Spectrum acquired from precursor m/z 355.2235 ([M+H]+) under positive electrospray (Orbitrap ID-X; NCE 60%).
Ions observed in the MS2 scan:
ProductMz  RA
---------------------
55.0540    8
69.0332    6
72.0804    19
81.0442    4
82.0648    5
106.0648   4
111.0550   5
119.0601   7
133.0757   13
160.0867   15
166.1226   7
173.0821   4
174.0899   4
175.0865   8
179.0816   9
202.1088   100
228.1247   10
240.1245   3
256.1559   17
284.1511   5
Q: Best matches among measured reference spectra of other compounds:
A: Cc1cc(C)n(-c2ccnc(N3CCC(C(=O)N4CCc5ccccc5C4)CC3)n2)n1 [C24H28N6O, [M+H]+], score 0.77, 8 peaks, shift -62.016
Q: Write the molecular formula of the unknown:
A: C19H26N6O
Q: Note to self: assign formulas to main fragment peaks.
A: 256.1559 C14H18N5+; 202.1088 C10H12N5+; 72.0804 C4H10N+
Q: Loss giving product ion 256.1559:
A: C5H9NO
Q: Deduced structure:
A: Cc1cc(C)n(-c2cncc(N3CCC(C(=O)N4CCCC4)CC3)n2)n1
